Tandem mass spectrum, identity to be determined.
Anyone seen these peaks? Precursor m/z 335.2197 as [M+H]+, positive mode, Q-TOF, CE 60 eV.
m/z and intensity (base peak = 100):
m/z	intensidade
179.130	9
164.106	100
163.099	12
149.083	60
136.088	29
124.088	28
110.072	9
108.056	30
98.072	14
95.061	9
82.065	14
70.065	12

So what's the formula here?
C16H26N6O2
Output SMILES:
NC(=O)C1CCCN(C(=O)CN2CCN(c3cc(C)[nH]n3)CC2)C1
